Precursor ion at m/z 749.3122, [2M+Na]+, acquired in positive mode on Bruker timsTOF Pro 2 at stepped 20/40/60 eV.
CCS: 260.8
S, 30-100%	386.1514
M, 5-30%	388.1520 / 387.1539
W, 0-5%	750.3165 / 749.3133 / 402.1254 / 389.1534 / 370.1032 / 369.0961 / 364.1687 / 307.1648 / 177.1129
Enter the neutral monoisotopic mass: 363.1617
What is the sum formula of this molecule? C18H25N3O3S
Double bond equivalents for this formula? 8
